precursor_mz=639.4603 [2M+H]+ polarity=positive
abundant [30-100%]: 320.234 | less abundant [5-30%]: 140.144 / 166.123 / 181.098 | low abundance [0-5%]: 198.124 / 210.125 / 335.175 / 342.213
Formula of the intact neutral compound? C18H29N3O2. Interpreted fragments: 320.234 C18H30N3O2+, 210.125 C10H16N3O2+, 181.098 C9H13N2O2+, 166.123 C10H16NO+, 140.144 C9H18N+. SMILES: Cc1noc(C)c1CCCNC(=O)N1CC(C)C2CCCCC21. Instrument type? Bruker timsTOF Pro 2. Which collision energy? 40 eV. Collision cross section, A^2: 250.7.
